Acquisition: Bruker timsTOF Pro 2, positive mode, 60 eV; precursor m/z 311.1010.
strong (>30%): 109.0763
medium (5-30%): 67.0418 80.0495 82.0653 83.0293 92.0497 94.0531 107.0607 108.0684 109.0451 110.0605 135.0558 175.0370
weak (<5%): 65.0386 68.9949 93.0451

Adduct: [M+H]+
Formula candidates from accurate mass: C15H13F3N2O2 (+2.6 ppm), C9H15FN4O7 (+4.0 ppm), C12H17ClF6 (+4.6 ppm), C15H19ClN2OS (+9.9 ppm); 59 CHNOPSFCl formulas within 10 ppm
Formula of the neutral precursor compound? C15H13F3N2O2
Fragment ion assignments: 175.0370 C8H6F3O+; 135.0558 C7H7N2O+; 109.0763 C6H9N2+; 108.0684 C6H8N2+; 92.0497 C6H6N+
Which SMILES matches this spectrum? Cc1ccncc1NC(=O)Cc1cccc(OC(F)(F)F)c1
Chemical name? N-(4-methylpyridin-3-yl)-2-[3-(trifluoromethoxy)phenyl]acetamide
